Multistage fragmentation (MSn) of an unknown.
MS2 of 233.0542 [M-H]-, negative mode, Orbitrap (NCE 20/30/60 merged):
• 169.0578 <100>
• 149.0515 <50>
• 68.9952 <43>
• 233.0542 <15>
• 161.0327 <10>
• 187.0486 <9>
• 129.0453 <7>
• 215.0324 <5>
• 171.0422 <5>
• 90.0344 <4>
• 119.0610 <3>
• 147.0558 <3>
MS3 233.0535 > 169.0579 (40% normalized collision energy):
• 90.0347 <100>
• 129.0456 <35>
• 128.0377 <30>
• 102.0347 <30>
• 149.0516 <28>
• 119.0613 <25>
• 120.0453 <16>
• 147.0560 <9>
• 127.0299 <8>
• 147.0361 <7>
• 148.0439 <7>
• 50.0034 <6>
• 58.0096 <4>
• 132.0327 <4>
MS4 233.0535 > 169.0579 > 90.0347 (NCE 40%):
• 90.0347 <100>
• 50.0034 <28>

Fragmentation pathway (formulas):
C9H8F3N2O2- -(CHFO2)-> C8H7F2N2- -(C2H3F2N)-> C6H4N-
Formula: C9H9F3N2O2
Smiles: O=C(O)Cn1nc(C(F)(F)F)c2c1CCC2
